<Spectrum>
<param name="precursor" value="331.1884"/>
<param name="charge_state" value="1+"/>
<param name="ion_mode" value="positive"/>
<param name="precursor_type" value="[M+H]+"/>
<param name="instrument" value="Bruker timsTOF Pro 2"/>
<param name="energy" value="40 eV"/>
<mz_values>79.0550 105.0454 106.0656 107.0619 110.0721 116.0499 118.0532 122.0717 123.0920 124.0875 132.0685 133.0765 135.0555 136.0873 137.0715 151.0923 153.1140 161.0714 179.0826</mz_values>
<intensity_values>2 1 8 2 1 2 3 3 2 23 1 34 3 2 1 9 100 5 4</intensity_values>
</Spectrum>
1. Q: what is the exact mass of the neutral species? 330.1804
2. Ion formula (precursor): C16H23N6O2+
3. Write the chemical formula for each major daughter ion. 179.0826 C9H11N2O2+; 161.0714 C9H9N2O+; 153.1140 C7H13N4+; 135.0555 C7H7N2O+; 133.0765 C8H9N2+; 124.0875 C6H10N3+; 106.0656 C7H8N+
4. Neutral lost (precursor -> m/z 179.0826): C7H12N4
5. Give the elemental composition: C16H22N6O2
6. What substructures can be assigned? amide, pyrrolidine, pyrazole
7. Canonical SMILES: Cc1nc(C2CCN(C(=O)c3c[nH]nc3C3CCOCC3)C2)n[nH]1
